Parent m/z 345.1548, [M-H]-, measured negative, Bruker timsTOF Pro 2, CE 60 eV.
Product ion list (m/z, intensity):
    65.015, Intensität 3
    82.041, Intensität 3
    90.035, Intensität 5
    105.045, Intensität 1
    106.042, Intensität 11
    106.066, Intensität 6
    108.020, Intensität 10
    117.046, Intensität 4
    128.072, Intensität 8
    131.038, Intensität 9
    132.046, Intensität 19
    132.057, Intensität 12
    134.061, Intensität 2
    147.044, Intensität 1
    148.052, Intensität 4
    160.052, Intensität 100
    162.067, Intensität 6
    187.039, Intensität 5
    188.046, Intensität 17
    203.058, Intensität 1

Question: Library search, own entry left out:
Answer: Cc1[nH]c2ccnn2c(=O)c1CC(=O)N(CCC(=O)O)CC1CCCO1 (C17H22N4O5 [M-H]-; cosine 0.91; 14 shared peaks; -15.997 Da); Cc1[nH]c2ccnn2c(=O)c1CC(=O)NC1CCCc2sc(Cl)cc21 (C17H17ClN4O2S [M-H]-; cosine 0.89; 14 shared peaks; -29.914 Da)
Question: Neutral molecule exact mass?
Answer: 346.1641
Question: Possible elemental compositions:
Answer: C11H28FN4O3PS (+4.9 ppm), C17H22N4O4 (-5.9 ppm), C9H24ClFN8O3 (-6.7 ppm), C18H18N8 (-9.7 ppm); 58 CHNOPSFCl formulas within 10 ppm
Question: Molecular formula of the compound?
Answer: C17H22N4O4
Question: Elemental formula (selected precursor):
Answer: C17H21N4O4-
Question: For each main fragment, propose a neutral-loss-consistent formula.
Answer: 188.046 C9H6N3O2-, 162.067 C8H8N3O-, 160.052 C8H6N3O-, 132.057 C7H6N3-, 132.046 C8H6NO-, 128.072 C6H10NO2-, 106.066 C7H8N-, 106.042 C5H4N3-
Question: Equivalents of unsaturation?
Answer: 9
Question: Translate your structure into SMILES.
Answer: CCOC(=O)C1(NC(=O)Cc2c(C)[nH]c3ccnn3c2=O)CCCC1
